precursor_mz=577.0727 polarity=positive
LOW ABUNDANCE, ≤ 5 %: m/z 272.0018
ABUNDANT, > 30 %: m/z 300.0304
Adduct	[2M+Na]+
Neutral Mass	277.0409
Formula	C13H11NO4S
Instrument	Bruker timsTOF Pro 2
Collision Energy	40 eV
Ccs	217.0
